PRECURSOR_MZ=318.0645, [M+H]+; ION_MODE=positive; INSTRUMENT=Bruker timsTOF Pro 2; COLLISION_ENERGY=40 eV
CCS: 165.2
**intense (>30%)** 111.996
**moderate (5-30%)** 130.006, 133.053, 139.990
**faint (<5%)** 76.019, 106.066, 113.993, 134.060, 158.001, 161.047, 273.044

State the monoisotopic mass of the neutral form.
317.0567
Based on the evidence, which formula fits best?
C15H12ClN3O3
Index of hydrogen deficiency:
11
What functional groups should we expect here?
amide; benzene ring; pyridine; aryl chloride
Any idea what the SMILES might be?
NC(=O)C1CN(C(=O)c2cc(Cl)ccn2)c2ccccc2O1
